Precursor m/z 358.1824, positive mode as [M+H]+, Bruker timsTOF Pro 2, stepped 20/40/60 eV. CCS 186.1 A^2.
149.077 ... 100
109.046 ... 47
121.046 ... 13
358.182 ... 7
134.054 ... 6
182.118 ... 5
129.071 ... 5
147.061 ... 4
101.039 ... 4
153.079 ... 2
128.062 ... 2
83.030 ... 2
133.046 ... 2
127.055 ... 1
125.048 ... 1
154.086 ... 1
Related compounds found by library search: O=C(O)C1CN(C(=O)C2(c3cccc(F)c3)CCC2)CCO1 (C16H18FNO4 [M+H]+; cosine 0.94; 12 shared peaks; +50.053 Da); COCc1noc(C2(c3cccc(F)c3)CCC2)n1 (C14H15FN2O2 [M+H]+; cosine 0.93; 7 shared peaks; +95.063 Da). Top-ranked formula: C21H24FNO3. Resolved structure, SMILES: CCOc1ccc(OCC)c(NC(=O)C2(c3cccc(F)c3)CCC2)c1.
